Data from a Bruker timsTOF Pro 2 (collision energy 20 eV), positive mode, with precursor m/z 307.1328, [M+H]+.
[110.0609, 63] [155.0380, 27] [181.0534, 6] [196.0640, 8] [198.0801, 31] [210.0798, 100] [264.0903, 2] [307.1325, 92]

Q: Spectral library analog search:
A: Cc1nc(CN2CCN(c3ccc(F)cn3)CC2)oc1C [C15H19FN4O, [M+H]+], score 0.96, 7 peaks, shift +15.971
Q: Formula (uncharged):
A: C15H19ClN4O
Q: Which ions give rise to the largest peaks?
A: 210.0798 C10H13ClN3+, 198.0801 C9H13ClN3+, 110.0609 C6H8NO+
Q: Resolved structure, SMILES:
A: Cc1nc(CN2CCN(c3ccc(Cl)cn3)CC2)oc1C
